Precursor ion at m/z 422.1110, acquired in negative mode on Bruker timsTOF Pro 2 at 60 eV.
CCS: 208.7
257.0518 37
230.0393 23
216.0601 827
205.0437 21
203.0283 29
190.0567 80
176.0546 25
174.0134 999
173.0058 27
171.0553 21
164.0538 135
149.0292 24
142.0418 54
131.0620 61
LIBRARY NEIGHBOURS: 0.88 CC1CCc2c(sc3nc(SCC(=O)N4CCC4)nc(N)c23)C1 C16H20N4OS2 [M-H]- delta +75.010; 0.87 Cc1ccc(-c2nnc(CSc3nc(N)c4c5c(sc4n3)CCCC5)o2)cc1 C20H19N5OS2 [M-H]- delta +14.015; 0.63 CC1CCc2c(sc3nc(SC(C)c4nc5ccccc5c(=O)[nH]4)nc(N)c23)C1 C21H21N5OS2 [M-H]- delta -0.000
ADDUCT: [M-H]-
NEUTRAL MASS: 423.1188
CANDIDATE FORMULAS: C21H21N5OS2 (-1.1 ppm), C12H20F2N9O2PS (+3.9 ppm), C12H21F4N5O5S (-4.0 ppm), C18H27Cl2NO6 (-7.7 ppm), C14H22FN5O7S (-9.7 ppm); 204 CHNOPSFCl formulas within 10 ppm
FORMULA: C21H21N5OS2
PRECURSOR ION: C21H20N5OS2-
GROUPS: thioether, pyridine, thiophene, pyrimidine
SMILES: Cc1cccc2nc(CSc3nc(N)c4c5c(sc4n3)CC(C)CC5)cc(=O)n12
